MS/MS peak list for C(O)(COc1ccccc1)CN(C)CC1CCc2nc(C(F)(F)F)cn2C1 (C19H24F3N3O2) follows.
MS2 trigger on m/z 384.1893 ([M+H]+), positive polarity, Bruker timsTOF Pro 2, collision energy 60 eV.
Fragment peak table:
Ion m/z = 203.0795,189.0621,183.0738,181.0579,149.0330,133.0655,107.0500,105.0704,95.0497,94.0415,79.0547,77.0392
relative abundance = 19,14,22,29,41,17,35,68,15,18,44,100
CCS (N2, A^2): 181.2
